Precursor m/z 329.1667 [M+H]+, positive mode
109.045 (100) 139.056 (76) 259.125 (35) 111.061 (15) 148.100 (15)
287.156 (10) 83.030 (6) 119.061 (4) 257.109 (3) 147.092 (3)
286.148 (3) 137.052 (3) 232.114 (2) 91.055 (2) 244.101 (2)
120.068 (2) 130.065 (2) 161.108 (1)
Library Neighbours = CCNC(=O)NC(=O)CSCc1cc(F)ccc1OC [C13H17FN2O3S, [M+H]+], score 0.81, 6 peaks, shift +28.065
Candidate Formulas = C19H21FN2O2 (+2.2 ppm), C18H26ClFO2 (-3.4 ppm), C16H25ClF4 (+4.1 ppm), C15H30Cl2O3 (+6.8 ppm), C16H22F6 (-9.6 ppm); 42 CHNOPSFCl formulas within 10 ppm
Formula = C19H21FN2O2
Precursor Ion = C19H22FN2O2+
Diagnostic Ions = 109.045 = fluorobenzyl
Smiles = C(C)(=O)N1CCCN(Cc2cc(F)ccc2OC)c2ccccc21
Instrument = Bruker timsTOF Pro 2
Collision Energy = 40 eV
Ccs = 170.8
